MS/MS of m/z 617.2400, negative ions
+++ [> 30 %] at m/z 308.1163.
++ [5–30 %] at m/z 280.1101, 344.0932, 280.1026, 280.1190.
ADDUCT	[2M-H]-
FORMULA	C16H15N5O2
GROUPS	amide; alcohol; benzene ring
SMILES	c1(-n2cnnn2)cccc(C(=O)NCc2cccc(CO)c2)c1
NAME	N-{[3-(hydroxymethyl)phenyl]methyl}-3-(1H-1,2,3,4-tetrazol-1-yl)benzamide
INSTRUMENT	Bruker timsTOF Pro 2
COLLISION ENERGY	20 eV
CCS	235.5
